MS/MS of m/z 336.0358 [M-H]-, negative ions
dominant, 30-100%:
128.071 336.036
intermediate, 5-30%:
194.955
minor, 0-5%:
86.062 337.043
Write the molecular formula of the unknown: C14H16BrN3O2. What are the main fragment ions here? 194.955 C7H4BrN2-; 128.071 C6H10NO2-; 86.062 C4H8NO-. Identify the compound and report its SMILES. C1COCCN1C(=O)CCNc1ccc(Br)cc1C#N. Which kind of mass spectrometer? Bruker timsTOF Pro 2. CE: 20 eV. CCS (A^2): 167.0.
